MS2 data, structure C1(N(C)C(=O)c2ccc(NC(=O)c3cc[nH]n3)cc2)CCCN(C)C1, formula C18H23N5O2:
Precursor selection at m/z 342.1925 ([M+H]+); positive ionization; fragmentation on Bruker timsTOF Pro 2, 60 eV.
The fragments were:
[214.0618, 4] (C11H8N3O2+); [146.0244, 3] (C8H4NO2+); [121.0297, 39]; [120.0455, 74] (C7H6NO+); [98.0974, 34] (C6H12N+); [96.0814, 3] (C6H10N+); [95.0248, 100] (C4H3N2O+); [93.0341, 12] (C6H5O+); [92.0501, 20] (C6H6N+); [70.0657, 4] (C4H8N+).
